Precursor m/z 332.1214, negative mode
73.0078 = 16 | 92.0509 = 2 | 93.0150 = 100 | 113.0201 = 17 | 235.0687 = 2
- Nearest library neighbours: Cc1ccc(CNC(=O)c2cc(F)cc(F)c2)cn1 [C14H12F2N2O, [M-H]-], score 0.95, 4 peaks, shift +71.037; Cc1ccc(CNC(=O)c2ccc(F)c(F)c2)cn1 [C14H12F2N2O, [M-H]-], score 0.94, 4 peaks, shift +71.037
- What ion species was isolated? [M-H]-
- Write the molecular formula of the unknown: C17H17F2N3O2
- Elemental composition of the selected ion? C17H16F2N3O2-
- Determine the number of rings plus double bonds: 10
- Structure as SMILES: CN(C)Cc1ccc(C(N)=O)cc1NC(=O)c1cc(F)ccc1F
- MS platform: Bruker timsTOF Pro 2
- Energy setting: 60 eV
- CCS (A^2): 178.8
